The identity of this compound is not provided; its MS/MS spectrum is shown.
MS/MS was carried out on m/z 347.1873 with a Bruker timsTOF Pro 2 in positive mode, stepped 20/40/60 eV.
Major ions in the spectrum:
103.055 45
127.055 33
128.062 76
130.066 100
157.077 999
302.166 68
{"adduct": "[M+H]+", "formula": "C21H22N4O", "smiles": "c1cccc2c1N(Cc1ccc(-n3cccn3)cc1)C(C)CC2C(N)=O"}
